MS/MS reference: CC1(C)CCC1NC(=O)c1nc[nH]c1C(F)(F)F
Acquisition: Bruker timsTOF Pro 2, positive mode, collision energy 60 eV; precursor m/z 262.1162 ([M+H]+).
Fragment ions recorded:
strong (>30%): 163.0123 143.0060 135.0174 115.9950 115.0112
medium (5-30%): 108.0062 88.0001
weak (<5%): 90.0160
CCS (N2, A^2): 151.2
